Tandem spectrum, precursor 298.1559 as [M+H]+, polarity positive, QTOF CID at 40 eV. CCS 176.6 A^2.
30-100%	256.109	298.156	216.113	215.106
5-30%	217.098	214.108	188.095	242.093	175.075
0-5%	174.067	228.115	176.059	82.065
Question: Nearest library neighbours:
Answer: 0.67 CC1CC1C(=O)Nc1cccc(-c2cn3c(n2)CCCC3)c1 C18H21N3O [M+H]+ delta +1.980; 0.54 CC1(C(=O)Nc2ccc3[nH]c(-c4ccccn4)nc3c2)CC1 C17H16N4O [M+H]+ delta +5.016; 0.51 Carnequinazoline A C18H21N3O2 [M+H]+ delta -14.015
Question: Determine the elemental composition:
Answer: C17H19N3O2
Question: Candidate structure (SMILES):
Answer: C=CCCC(=O)Nc1ccc2nc3n(c(=O)c2c1)CCCC3
